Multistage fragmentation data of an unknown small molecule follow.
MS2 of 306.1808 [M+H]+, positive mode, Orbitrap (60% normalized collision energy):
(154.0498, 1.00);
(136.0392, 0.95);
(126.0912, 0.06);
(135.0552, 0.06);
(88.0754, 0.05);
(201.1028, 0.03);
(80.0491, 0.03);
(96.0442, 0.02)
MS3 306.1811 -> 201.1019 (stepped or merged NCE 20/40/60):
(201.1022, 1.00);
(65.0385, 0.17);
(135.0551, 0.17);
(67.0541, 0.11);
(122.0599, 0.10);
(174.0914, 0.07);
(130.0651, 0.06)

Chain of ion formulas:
C16H24N3O3+ -(C4H11NO2)-> C12H13N2O+
formula: C16H23N3O3
smiles: N(CC1(N2CCOCC2)CCC1)C(=O)c1cccn(C)c1=O
